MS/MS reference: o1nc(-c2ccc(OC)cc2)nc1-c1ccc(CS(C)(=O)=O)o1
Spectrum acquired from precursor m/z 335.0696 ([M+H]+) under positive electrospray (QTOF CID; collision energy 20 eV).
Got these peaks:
Intense [30-100%]: 255.0768 [C14H11N2O3+]; 187.0065. Moderate [5-30%]: 227.0818 [C13H11N2O2+]; 108.0211; 189.0031. Faint [0-5%]: 335.0688 [C15H15N2O5S+]; 97.0290; 122.0241; 292.0650.
Ion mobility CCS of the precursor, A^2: 176.2
